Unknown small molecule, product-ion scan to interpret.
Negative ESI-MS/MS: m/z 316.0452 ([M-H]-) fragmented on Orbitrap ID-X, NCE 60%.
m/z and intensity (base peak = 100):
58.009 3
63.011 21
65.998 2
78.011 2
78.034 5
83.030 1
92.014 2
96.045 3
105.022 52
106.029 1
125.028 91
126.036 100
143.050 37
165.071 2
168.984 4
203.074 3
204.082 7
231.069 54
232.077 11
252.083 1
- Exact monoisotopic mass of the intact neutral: 317.0522
- Precursor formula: C16H11FNO3S-
- Identify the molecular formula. C16H12FNO3S
- Double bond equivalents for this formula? 11
- Annotation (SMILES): O=S(=O)(Nc1cccc(O)c1F)c1cccc2ccccc12
